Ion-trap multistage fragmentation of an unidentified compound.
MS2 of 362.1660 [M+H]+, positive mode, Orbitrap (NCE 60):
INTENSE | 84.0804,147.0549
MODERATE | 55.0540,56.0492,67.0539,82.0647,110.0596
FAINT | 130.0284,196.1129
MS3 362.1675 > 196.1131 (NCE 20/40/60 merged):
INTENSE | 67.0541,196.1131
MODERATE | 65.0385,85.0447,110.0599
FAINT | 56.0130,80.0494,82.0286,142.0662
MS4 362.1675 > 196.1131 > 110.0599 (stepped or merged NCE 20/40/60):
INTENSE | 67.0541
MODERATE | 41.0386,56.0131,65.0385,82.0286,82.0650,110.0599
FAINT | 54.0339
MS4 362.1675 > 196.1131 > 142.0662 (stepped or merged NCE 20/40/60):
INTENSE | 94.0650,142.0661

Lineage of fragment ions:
C19H22F2N3O2+ -(C8H7FN2O)-> C11H15FNO+ -(C5H7F)-> C6H8NO+
C19H22F2N3O2+ -(C8H7FN2O)-> C11H15FNO+ -(C4H6)-> C7H9FNO+
{"formula": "C19H21F2N3O2", "smiles": "O=C(CC1CC(F)(F)C1)N1CCC(n2cnc3ccccc3c2=O)CC1"}
